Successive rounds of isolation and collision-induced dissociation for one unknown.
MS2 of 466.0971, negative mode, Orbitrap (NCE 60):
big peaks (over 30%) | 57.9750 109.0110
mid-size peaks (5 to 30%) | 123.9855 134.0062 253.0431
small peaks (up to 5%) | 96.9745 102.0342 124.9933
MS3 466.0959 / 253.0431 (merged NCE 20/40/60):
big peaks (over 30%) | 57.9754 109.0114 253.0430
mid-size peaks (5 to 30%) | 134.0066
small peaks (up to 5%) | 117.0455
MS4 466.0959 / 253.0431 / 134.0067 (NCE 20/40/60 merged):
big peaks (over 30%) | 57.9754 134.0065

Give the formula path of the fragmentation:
C25H16N5O3S-, minus C11H7N3O2 gives C14H9N2OS-
{"adduct": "[M-H]-", "formula": "C25H17N5O3S", "smiles": "O=C(NN=Cc1ccc(Sc2nc3ccccc3c(=O)n2-c2ccccc2)o1)c1ccncc1", "name": "N'-({5-[(4-oxo-3-phenyl-3,4-dihydro-2-quinazolinyl)sulfanyl]-2-furyl}methylene)isonicotinohydrazide"}
